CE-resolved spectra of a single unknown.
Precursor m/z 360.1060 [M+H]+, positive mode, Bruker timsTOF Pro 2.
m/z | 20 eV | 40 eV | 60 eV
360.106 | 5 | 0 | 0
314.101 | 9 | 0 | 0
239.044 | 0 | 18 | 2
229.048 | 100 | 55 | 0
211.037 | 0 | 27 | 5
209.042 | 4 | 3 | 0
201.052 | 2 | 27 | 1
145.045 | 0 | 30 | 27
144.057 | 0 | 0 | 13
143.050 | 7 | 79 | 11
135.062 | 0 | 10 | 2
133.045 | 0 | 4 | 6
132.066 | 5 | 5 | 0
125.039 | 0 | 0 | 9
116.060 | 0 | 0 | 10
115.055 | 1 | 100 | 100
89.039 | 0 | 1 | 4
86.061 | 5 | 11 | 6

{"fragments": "229.048 C11H8F3O2+, 211.037 C11H6F3O+, 201.052 C10H8F3O+, 144.057 C10H8O+, 86.061 C4H8NO+", "formula": "C16H16F3NO5", "smiles": "O=C(O)C1COCCN1C(=O)C1CC1c1ccccc1OC(F)(F)F"}
